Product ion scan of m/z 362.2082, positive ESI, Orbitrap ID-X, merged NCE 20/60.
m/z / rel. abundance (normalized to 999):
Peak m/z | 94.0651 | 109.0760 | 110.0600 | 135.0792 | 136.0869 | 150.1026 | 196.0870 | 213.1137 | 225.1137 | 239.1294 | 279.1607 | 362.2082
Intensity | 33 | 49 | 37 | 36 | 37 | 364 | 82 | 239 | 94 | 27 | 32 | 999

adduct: [M+H]+
formula: C20H23N7
smiles: Cc1nc(C2CCCN(c3nc(-c4cccnc4)nc4c3CCC4)C2)n[nH]1
